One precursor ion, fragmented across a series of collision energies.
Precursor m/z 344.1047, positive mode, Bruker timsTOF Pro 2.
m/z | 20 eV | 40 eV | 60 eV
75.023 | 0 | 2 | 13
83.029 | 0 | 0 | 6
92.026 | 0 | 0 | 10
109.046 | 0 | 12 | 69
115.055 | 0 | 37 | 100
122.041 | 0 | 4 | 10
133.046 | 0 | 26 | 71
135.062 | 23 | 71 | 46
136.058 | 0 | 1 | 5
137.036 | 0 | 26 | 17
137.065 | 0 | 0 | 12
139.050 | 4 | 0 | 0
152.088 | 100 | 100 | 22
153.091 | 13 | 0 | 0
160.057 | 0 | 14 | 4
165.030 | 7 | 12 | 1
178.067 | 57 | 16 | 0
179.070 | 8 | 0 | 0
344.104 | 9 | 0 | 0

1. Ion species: [M+H]+
2. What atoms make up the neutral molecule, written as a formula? C17H14FN3O4
3. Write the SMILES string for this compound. O=C(Nc1cccc([N+](=O)[O-])c1)C(=O)NC1(c2cccc(F)c2)CC1
